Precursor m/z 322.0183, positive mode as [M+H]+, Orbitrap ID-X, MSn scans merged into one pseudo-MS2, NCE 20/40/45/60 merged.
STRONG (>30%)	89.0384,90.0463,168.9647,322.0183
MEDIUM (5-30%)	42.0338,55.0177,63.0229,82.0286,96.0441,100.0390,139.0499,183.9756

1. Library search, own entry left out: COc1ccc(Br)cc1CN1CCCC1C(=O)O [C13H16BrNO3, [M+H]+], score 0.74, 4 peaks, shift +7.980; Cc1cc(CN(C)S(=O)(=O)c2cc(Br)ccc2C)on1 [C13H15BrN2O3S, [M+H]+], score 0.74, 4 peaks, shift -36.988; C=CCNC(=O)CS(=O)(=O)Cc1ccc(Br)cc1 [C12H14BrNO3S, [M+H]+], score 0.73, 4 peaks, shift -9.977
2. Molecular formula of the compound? C13H12BrN3O2
3. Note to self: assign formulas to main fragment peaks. 183.9756 C7H7BrN+; 168.9647 C7H6Br+; 139.0499 C6H7N2O2+; 90.0463 C7H6+; 89.0384 C7H5+
4. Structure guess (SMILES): COc1ncc(C(=O)NCc2cccc(Br)c2)cn1
5. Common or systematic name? N-[(3-BROMOPHENYL)METHYL]-2-METHOXYPYRIMIDINE-5-CARBOXAMIDE
